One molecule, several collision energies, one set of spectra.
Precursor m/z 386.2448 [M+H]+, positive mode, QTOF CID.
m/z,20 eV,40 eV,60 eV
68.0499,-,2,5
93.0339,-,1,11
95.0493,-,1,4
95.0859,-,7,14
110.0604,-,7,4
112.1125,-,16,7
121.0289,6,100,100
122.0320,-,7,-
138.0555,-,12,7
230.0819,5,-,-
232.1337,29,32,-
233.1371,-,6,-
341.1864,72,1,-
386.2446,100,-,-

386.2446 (C22H32N3O3+) dominates at low energy and 121.0289 (C7H5O2+) at high energy.
For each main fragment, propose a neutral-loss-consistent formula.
341.1864 C20H25N2O3+; 232.1337 C14H18NO2+; 138.0555 C7H8NO2+; 121.0289 C7H5O2+; 112.1125 C7H14N+; 95.0859 C7H11+; 93.0339 C6H5O+
Formula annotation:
C22H31N3O3
Resolved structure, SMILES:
Cc1noc(C)c1COc1ccc(C(=O)NCC2(N(C)C)CCCCC2)cc1
